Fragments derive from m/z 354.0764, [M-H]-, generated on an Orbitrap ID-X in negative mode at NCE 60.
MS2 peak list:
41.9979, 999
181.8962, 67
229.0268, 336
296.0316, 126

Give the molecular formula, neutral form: C17H14ClN5O2
Can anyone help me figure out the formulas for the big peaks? 41.9979 CNO-
What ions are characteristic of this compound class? 41.9979 = cyanate
Structural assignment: O=c1c2cnc3nc(-c4ccc(Cl)cc4)nn3c2ccn1CCCO
